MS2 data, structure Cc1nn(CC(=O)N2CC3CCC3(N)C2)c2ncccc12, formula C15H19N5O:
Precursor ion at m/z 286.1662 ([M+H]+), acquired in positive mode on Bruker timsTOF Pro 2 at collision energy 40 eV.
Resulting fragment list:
#MZ	Intensity
92.0498	0.06
94.0529	0.06
106.0655	0.05
119.0607	0.07
134.0714	0.84
135.0919	0.16
146.0714	1.00
